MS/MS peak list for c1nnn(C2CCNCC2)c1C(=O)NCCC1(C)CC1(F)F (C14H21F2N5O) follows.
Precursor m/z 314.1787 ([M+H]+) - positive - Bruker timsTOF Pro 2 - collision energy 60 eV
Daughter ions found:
68.0503	3	C4H6N+
77.0390	9	C6H5+
79.0555	3
80.0499	8	C5H6N+
82.0654	20	C5H8N+
84.0813	100	C5H10N+
94.0281	2
94.0659	9
95.0613	8
96.0198	24	C3H2N3O+
96.0817	9	C6H10N+
100.0565	8	C5H7FN+
109.0766	3
111.0807	2
123.0569	4
151.0872	4
165.0823	2
